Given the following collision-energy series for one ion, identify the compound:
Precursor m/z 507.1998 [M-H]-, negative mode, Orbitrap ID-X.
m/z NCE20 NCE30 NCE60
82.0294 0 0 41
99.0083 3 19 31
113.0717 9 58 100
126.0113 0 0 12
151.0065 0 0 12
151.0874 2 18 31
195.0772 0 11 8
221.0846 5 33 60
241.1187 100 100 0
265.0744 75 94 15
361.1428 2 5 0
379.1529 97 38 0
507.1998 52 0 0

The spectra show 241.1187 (C11H17N2O4-) as the strongest signal at low energy, with 113.0717 (C5H9N2O-) taking its place at high energy.
Candidate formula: C24H33ClN4O6
Translate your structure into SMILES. CCOC1OC(=O)CC1NC(=O)C1CCCN1C(=O)C(NC(=O)c1ccc(N)c(Cl)c1)C(C)(C)C
Common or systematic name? Belnacasan
